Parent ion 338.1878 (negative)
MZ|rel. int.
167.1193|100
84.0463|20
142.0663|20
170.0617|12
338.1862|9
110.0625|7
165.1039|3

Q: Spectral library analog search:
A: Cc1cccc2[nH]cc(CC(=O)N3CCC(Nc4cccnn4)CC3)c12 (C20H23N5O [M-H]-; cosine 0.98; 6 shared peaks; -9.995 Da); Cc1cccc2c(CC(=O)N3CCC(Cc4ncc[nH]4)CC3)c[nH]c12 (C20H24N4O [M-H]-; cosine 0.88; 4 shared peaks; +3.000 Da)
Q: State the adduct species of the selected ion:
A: [M-H]-
Q: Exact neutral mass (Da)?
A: 339.1947
Q: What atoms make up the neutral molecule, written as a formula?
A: C20H25N3O2
Q: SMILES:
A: Cc1cccc2c(CC(=O)N3CCC(NC(=O)C4CC4)CC3)c[nH]c12
Q: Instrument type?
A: Bruker timsTOF Pro 2
Q: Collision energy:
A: 40 eV
Q: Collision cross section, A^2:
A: 179.0
